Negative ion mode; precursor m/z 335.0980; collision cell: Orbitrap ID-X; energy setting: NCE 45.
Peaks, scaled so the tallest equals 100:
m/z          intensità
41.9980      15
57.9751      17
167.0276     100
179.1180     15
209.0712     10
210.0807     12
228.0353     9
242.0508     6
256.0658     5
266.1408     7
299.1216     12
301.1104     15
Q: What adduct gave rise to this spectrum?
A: [M-H]-
Q: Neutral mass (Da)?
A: 336.1063
Q: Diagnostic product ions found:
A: 41.9980 = cyanate
Q: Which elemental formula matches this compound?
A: C17H21ClN2OS
Q: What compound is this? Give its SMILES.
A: C(CCCC)c1c(C)[nH]c(SCc2ccccc2Cl)nc1=O
